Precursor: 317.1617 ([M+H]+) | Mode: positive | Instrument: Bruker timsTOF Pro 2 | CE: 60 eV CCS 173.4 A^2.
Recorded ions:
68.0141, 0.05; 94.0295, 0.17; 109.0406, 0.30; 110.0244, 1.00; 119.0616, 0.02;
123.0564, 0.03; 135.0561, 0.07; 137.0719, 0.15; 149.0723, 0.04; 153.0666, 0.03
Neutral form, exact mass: 316.1535
Annotated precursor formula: C16H21N4O3+
Exercise: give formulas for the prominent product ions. 110.0244 C5H4NO2+, 109.0406 C5H5N2O+, 94.0295 C5H4NO+
Which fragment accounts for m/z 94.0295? C5H4NO+
Which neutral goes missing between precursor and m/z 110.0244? C11H17N3O
Molecular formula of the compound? C16H20N4O3
Count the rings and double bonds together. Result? 9
Which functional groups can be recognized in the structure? amide; aniline nitrogen; pyridine; piperazine
Annotation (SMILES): CCOc1cccc(N2CCN(C(=O)c3ncoc3C)CC2)n1
